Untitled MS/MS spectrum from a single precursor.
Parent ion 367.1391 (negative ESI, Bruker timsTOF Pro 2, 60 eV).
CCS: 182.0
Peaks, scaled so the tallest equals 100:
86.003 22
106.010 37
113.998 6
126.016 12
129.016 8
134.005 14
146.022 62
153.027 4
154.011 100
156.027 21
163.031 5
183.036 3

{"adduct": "[M-H]-", "formula": "C17H19F3N4O2", "groups": "amide; benzene ring; pyrazole; aryl fluoride", "smiles": "Cc1nn(C)c(C)c1CCC(=O)NCC(=O)Nc1ccc(F)c(F)c1F"}
